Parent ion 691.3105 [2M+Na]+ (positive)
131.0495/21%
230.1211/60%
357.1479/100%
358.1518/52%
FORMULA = C17H20F2N4O
GROUPS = amide, benzene ring, aryl fluoride
SMILES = CCc1nc(CNC(=O)C2(c3cc(F)cc(F)c3)CCCC2)n[nH]1
NAME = 1-(3,5-difluorophenyl)-N-[(5-ethyl-1H-1,2,4-triazol-3-yl)methyl]cyclopentane-1-carboxamide
INSTRUMENT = Bruker timsTOF Pro 2
COLLISION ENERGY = 60 eV
CCS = 251.0
